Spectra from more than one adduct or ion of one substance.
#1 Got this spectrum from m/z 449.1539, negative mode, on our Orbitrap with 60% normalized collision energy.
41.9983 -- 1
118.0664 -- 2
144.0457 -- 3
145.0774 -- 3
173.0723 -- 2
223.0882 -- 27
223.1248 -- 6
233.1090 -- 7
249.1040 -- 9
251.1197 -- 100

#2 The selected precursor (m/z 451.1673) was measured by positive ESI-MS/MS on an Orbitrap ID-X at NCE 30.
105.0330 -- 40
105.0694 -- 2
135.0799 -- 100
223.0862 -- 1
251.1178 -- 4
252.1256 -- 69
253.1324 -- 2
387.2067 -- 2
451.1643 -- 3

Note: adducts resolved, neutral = 450.1612 from 449.1539 as [M-H]-; 450.1600 from 451.1673 as [M+H]+.
formula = C25H26N2O4S
fragments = from the [M+H]+ precursor, 251.1178 C16H15N2O+; 135.0799 C9H11O+; 105.0330 C7H5O+
smiles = O=S(=O)(CCc1ccc(OC)cc1)Nc1ccc2c(c1)N(C(=O)c1ccccc1)CCC2
